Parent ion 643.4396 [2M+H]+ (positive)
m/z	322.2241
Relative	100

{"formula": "C16H27N5O2", "precursor_ion": "C32H55N10O4+", "fragments": "322.2241 C16H28N5O2+", "instrument": "Bruker timsTOF Pro 2", "collision_energy": "20 eV", "ccs": "258.0"}
